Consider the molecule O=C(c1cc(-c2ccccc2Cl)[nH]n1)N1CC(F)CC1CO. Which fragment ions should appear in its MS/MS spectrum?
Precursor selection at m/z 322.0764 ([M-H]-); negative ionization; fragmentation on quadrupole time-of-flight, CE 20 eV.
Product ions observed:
[(302.0709, 1000) C15H13ClN3O2-, (322.0766, 350) C15H14ClFN3O2-, (221.0121, 123), (177.0224, 117) C9H6ClN2-, (272.0593, 53) C14H11ClN3O-, (284.0597, 23) C15H11ClN3O-]
